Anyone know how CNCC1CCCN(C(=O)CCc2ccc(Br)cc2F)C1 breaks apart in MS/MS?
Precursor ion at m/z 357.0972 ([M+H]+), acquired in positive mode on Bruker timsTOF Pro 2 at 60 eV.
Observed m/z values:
(200.971 : 19) (186.955 : 63)
(122.053 : 100) (121.045 : 8)
(108.038 : 10) (98.096 : 70)
